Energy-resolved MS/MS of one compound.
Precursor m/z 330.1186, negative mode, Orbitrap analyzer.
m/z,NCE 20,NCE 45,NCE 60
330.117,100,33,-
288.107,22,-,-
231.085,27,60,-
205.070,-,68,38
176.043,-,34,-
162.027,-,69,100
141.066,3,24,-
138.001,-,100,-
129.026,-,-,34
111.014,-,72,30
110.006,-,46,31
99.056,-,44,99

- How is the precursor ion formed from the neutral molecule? [M-H]-
- Determine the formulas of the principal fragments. 288.107 C11H13F3N5O-, 99.056 C4H7N2O-
- What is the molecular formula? C13H16F3N5O2
- Structure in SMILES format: CC(=O)NCC(=O)N1CCN(c2cc(C(F)(F)F)ncn2)CC1
